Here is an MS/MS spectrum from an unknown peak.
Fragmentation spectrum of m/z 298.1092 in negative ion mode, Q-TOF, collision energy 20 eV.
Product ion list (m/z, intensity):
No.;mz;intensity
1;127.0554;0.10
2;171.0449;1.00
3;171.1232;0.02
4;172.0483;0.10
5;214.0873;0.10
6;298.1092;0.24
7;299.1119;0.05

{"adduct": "[M-H]-", "neutral_mass": "299.1158", "formula": "C17H17NO4", "rdbe": "10", "smiles": "O=C(O)CC1CN(C(=O)c2ccc3ccccc3c2)CCO1", "name": "2-[4-(naphthalene-2-carbonyl)morpholin-2-yl]acetic acid"}
